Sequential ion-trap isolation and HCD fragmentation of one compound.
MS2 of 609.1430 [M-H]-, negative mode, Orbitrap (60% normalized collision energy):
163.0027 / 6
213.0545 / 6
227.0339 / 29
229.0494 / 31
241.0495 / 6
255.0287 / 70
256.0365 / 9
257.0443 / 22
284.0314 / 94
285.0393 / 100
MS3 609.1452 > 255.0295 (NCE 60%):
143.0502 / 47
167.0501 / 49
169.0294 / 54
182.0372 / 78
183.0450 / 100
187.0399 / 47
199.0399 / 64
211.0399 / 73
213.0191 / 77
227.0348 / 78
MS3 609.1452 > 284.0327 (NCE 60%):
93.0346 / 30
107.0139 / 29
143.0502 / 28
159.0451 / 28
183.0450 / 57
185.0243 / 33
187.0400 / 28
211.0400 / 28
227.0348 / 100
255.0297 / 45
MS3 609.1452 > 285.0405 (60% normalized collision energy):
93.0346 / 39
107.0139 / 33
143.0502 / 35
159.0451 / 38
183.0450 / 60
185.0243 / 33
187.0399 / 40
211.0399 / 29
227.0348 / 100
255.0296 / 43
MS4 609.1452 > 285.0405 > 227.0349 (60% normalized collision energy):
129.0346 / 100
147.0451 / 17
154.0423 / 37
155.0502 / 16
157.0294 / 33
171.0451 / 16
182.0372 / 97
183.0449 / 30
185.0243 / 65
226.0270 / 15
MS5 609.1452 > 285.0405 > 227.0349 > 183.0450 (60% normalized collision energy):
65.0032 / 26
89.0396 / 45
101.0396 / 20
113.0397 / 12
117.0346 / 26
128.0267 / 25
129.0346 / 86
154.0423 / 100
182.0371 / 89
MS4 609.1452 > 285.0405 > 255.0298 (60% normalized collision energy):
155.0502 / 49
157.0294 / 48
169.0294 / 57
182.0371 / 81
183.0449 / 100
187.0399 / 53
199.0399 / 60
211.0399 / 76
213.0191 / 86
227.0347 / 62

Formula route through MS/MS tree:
C27H29O16- -(C13H22O11)-> C14H7O5-
C27H29O16- -(C12H21O10)-> C15H8O6-
C27H29O16- -(C12H20O10)-> C15H9O6- -(C2H2O2)-> C13H7O4- -(CO2)-> C12H7O2-
C27H29O16- -(C12H20O10)-> C15H9O6- -(CH2O)-> C14H7O5-
formula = C27H30O16
np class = Shikimates and Phenylpropanoids; Flavonoids; Flavonols
smiles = O=c1c(OC2OC(COC3OC(CO)C(O)C(O)C3O)C(O)C(O)C2O)c(-c2ccc(O)cc2)oc2cc(O)cc(O)c12
name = Kaempferol 3-O-gentiobioside
reported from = Senna alata, Tribulus terrestris, Meconopsis horridula, Meconopsis grandis and others
